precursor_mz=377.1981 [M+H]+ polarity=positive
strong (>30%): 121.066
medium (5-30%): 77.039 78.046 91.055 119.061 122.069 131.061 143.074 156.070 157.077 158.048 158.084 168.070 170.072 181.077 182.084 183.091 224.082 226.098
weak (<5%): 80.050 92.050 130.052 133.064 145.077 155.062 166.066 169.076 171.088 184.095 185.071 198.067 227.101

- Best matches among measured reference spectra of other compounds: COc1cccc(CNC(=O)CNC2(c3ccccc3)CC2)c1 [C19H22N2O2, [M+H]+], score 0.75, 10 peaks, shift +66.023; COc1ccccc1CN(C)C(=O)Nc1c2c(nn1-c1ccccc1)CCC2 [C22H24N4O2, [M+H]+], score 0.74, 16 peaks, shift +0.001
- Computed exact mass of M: 376.1899
- What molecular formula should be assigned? C22H24N4O2
- Assign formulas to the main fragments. 183.091 C12H11N2+; 157.077 C10H9N2+; 121.066 C8H9O+
- Suggested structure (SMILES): COc1ccc(CN(C)C(=O)Nc2c3c(nn2-c2ccccc2)CCC3)cc1
- Which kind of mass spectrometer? Bruker timsTOF Pro 2
- CE: 60 eV
- CCS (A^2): 187.4
